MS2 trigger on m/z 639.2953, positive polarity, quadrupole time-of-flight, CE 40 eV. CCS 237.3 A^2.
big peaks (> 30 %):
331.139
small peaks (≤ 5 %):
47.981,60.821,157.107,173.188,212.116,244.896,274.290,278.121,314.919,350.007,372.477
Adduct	[2M+Na]+
Formula	C19H20N2O2
Precursor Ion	C38H40N4NaO4+
Groups	urea, benzene ring
Name	N-(2,3-dihydro-1-benzofuran-3-yl)-2,3,4,5-tetrahydro-1H-2-benzazepine-2-carboxamide
Smiles	O=C(NC1COc2ccccc21)N1CCCc2ccccc2C1
